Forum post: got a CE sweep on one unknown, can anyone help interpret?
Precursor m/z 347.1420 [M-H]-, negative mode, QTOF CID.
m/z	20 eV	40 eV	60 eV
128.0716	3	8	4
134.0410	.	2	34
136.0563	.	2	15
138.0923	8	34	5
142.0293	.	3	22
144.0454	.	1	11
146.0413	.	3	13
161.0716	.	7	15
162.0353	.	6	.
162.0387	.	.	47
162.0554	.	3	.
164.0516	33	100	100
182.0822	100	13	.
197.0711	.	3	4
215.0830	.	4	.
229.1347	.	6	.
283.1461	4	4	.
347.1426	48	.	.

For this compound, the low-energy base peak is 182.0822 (C9H12NO3-) and the high-energy base peak is 164.0516 (C9H7FNO-).
FRAGMENTS: 182.0822 C9H12NO3-; 164.0516 C9H7FNO-; 161.0716 C9H9N2O-; 146.0413 C9H5FN-; 144.0454 C9H6NO-; 142.0293 C9H4NO-; 138.0923 C8H12NO-; 136.0563 C8H7FN-
FORMULA: C18H21FN2O4
NAME: 1-[3-(6-fluoro-2-oxo-1,2,3,4-tetrahydroquinolin-1-yl)propanoyl]piperidine-3-carboxylic acid
SMILES: O=C(O)C1CCCN(C(=O)CCN2C(=O)CCc3cc(F)ccc32)C1
